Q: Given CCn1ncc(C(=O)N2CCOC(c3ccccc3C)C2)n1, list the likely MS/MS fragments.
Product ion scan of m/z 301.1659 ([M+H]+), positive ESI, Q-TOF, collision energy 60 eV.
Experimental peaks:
# high [> 30 %]
96.0198, 124.0510
# mid [5–30 %]
91.0547, 115.0551, 128.0625, 130.0657, 144.0814
# low [≤ 5 %]
69.0088, 105.0702, 117.0700, 131.0723
